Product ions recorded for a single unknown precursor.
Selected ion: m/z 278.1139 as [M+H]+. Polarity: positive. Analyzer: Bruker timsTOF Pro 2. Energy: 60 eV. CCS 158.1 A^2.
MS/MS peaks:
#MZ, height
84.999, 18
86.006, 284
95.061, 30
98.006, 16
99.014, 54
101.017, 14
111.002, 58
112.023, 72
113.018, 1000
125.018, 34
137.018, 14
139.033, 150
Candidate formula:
C11H17F2N3OS
What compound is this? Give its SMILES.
C(NC1CCN(c2nccs2)CC1)C(F)(F)CO
Any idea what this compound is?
2,2-difluoro-3-{[1-(1,3-thiazol-2-yl)piperidin-4-yl]amino}propan-1-ol
